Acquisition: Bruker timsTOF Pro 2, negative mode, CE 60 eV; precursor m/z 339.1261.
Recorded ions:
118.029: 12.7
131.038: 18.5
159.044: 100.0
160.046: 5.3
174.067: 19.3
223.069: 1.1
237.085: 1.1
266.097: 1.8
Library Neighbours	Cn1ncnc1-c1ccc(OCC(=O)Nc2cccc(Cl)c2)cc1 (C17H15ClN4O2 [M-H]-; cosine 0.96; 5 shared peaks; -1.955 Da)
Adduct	[M-H]-
Formula	C18H17FN4O2
Fragments	174.067 C9H8N3O-; 118.029 C7H4NO-
Smiles	Cc1ccc(NC(=O)COc2ccc(-c3ncnn3C)cc2)cc1F
